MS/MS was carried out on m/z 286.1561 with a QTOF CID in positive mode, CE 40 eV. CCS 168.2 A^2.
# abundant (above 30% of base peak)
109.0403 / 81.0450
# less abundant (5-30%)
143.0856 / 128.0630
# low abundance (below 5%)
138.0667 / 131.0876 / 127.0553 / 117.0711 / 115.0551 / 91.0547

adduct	[M+H]+
formula	C16H19N3O2
smiles	c1cc(CC(=O)NCC2CCOC2c2ccccc2)[nH]n1
